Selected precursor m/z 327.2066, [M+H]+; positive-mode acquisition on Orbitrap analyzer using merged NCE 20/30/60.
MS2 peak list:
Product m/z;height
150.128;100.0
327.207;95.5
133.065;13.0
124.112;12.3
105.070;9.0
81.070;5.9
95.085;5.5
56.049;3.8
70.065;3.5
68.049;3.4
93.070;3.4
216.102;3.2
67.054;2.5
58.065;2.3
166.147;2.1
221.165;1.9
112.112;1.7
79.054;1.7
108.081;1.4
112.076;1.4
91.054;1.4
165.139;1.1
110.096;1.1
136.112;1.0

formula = C20H26N2O2
smiles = O=C(C1CCc2ccccc2O1)N1CC(N2CC3CCCC3C2)C1
